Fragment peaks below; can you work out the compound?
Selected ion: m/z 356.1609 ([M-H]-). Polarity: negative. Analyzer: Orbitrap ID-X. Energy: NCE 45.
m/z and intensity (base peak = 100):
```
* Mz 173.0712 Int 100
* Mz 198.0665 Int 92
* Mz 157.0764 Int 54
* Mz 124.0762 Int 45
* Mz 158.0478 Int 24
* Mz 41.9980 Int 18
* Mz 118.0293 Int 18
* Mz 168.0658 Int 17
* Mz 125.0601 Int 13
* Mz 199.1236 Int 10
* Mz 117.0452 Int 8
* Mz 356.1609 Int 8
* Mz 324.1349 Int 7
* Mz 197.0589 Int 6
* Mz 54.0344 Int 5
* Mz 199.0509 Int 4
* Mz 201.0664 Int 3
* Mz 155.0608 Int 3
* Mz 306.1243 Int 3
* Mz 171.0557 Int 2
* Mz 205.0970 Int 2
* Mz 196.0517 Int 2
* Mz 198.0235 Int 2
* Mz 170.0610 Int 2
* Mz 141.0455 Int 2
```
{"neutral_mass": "357.1689", "precursor_ion": "C19H22N3O4-", "fragments": "198.0665 C11H8N3O-; 173.0712 C10H9N2O-; 158.0478 C9H6N2O-; 157.0764 C10H9N2-; 124.0762 C7H10NO-", "diagnostic_ions": "41.9980 = cyanate", "formula": "C19H23N3O4", "rdbe": "10", "groups": "carboxylic acid, amide, methoxy, benzene ring, pyrazole", "smiles": "COc1ccccc1-c1nn(C)cc1C(=O)NC1CCC(C(=O)O)CC1"}
